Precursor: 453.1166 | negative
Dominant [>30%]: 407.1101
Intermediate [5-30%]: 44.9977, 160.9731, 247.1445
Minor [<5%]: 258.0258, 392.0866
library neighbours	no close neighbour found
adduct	[M+HCOO]-
neutral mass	408.1177
candidate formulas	C15H27ClF2O6S (-0.2 ppm), C19H24N2O4S2 (+1.6 ppm), C22H23F3S2 (-2.3 ppm); 95 CHNOPSFCl formulas within 5 ppm
formula	C19H24N2O4S2
fragments	407.1101 C19H23N2O4S2-, 247.1445 C14H19N2O2-, 160.9731 C5H5O2S2-
groups	amide, methoxy, sulfonamide, benzene ring, piperidine, thiophene
smiles	COc1ccc(NC(=O)C2CCCN(S(=O)(=O)c3ccc(C)s3)C2)cc1C
instrument	Orbitrap ID-X
collision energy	20% (normalized)
